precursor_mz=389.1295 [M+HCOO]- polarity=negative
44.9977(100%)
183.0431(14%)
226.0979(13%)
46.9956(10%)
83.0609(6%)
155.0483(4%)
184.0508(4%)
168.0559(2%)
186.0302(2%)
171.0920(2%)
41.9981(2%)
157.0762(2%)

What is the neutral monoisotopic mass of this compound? 344.1307. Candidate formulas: C11H26Cl2N6S (-1.1 ppm), C17H20N4O2S (+1.7 ppm), C12H15F3N8O (-2.3 ppm), C14H18F6N2O (-3.0 ppm), C15H22FN2O4P (+3.4 ppm); 32 CHNOPSFCl formulas within 5 ppm. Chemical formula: C17H20N4O2S. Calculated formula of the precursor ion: C18H21N4O4S-. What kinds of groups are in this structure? amide; thioether; pyridine; furan; pyrazole. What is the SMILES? CSCCNC(=O)c1cc(-c2ccco2)nc2c1cnn2C(C)C. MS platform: Orbitrap ID-X. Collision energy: 60% (normalized).
